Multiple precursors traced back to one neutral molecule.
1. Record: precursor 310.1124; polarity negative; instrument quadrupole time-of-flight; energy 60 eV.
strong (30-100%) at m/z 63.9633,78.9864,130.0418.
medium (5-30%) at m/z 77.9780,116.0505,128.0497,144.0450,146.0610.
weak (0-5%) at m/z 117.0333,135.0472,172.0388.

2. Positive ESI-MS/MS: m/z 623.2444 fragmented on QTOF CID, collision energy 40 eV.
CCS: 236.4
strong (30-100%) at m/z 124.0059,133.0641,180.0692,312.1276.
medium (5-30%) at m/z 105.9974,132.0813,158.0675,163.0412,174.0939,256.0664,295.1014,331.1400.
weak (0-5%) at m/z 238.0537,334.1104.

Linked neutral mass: 311.1197 from 310.1124 as [M-H]-; 311.1186 from 623.2444 as [2M+H]+
FORMULA	C15H21NO4S
FRAGMENTS	from the [M-H]- precursor, 146.0610 C9H8NO-, 130.0418 C9H6O-, 78.9864 CH3O2S-, 77.9780 CH2O2S-, 63.9633 O2S-
SMILES	C1(NC(=O)CS(=O)(=O)C(C)(C)C)c2ccccc2CC1O
